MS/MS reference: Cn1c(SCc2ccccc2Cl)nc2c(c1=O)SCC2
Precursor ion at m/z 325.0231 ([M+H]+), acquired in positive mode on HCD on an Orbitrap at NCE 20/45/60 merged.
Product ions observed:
125.0148:100[C7H6Cl+] 325.0228:80[C14H14ClN2OS2+] 200.0071:14[C7H8N2OS2+] 145.0188:12 54.0336:3 89.0382:2[C7H5+] 73.9817:2
